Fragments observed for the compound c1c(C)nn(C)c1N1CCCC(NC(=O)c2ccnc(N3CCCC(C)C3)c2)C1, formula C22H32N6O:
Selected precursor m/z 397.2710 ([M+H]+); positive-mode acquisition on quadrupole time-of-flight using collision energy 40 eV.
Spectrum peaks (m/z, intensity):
# LARGE [30-100%]
175.124; 178.134; 397.272
# MEDIUM [5-30%]
110.072; 148.112; 150.103; 203.119; 286.191
# SMALL [0-5%]
124.087; 135.094; 179.130; 220.144
